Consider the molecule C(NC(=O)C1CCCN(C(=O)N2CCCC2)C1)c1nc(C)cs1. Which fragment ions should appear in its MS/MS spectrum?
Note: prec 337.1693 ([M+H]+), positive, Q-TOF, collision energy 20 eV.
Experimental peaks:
**big peaks (30-100%)** 209.129; 337.170
**mid-size peaks (5-30%)** 222.106; 266.096; 112.022
**small peaks (0-5%)** 98.061; 224.103
